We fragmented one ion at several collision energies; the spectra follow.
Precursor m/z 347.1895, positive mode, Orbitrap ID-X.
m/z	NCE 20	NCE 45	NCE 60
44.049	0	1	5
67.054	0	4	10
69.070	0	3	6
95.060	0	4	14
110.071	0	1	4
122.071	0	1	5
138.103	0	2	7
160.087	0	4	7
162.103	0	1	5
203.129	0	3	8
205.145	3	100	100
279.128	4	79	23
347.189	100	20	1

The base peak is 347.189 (C18H27N4OS+) when the collision energy is low and 205.145 (C11H17N4+) when it is high.
What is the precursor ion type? [M+H]+. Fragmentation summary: 279.128 C13H19N4OS+, 205.145 C11H17N4+, 95.060 C5H7N2+. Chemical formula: C18H26N4OS. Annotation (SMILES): Cc1ccc(N2CC3CN(C(=O)CSC4CCCC4)CC3C2)nn1.
